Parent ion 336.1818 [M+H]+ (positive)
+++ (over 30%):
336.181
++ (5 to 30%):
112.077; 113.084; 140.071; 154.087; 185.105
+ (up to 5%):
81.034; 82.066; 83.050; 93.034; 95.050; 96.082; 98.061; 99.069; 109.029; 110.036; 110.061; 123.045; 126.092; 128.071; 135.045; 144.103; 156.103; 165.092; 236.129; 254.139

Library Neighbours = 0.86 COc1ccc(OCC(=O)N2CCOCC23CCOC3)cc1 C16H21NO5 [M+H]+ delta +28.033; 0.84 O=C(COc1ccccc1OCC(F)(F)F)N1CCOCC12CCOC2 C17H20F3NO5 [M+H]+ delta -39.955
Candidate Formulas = C19H29NS2 (+1.1 ppm), C14H21F4N5 (+3.6 ppm), C18H25NO5 (+3.7 ppm); 26 CHNOPSFCl formulas within 10 ppm
Formula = C18H25NO5
Fragments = 185.105 C9H15NO3+; 154.087 C8H12NO2+; 140.071 C7H10NO2+; 113.084 C6H11NO+; 112.077 C6H10NO+
Rdbe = 7
Groups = amide; benzene ring; morpholine
Smiles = CCCOc1ccc(OCC(=O)N2CCOCC23CCOC3)cc1
Instrument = Bruker timsTOF Pro 2
Collision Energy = 20/40/60 eV combined
Ccs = 182.3
